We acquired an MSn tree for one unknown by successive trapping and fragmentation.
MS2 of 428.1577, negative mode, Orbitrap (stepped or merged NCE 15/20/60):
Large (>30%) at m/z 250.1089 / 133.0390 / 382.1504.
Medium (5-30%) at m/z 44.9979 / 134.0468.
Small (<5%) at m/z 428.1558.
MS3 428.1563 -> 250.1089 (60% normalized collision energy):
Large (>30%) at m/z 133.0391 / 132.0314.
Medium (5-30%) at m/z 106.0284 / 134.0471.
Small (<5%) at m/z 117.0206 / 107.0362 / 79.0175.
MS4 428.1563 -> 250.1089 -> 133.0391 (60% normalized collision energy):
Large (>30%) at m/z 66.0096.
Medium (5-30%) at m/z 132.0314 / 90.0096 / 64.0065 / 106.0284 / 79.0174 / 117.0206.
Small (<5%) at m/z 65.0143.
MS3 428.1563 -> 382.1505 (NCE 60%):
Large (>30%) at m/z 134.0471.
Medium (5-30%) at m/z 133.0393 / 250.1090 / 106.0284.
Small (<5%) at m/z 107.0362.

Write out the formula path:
C20H22N5O6- -(CH2O2)-> C19H20N5O4-
1. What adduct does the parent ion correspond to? [M+HCOO]-
2. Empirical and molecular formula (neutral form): C19H21N5O4
3. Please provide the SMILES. OCC1OC(n2cnc3c(NC4CCc5ccccc54)ncnc32)C(O)C1O
